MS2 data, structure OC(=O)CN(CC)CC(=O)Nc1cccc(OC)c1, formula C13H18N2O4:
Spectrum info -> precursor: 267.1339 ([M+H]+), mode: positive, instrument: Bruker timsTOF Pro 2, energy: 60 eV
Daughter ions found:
[77.038;51 [C6H5+],78.047;5 [C6H6+],79.054;4 [C6H7+],81.057;4 [C5H7N+],88.076;100 [C4H10NO+],92.025;10 [C6H4O+],92.050;4 [C6H6N+],93.057;30,104.050;10 [C7H6N+],108.057;50 [C7H8O+],116.071;19 [C5H10NO2+],120.043;4 [C7H6NO+],121.052;37 [C7H7NO+],136.076;54 [C8H10NO+]]
